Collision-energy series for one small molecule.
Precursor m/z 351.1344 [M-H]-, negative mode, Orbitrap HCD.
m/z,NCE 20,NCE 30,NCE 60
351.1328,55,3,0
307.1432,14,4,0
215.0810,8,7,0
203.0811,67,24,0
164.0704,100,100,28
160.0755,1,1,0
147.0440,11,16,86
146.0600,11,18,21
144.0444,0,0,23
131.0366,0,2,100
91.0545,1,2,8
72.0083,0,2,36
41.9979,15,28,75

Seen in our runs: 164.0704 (C9H10NO2-) tops the low-energy scan, 131.0366 (C8H5NO-) tops the high-energy scan.
What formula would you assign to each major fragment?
307.1432 C19H19N2O2-; 203.0811 C11H11N2O2-; 164.0704 C9H10NO2-; 147.0440 C9H7O2-; 146.0600 C9H8NO-; 144.0444 C9H6NO-; 131.0366 C8H5NO-; 72.0083 C2H2NO2-
Which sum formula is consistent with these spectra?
C20H20N2O4
SMILES:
COc1ccc2c(ccn2CC(=O)NC(Cc2ccccc2)C(=O)O)c1
Compound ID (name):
(2S)-2-))2-(5-methoxyindol-1-yl)acetyl(amino(-3-phenylpropanoic acid
